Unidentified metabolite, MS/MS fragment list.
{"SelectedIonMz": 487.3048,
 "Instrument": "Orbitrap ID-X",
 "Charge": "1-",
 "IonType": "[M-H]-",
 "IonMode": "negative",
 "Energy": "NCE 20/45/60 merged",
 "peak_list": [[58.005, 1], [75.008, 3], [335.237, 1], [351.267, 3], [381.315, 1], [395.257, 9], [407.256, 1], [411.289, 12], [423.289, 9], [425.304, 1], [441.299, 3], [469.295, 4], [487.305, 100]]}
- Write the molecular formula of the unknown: C29H44O6
- Annotated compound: Polygalic acid
- Suggested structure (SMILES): CC1(C)CCC2(C(=O)O)CCC3=C(CCC4C3(C)CCC3C4(C)CC(O)C(O)C3(C)C(=O)O)C2C1
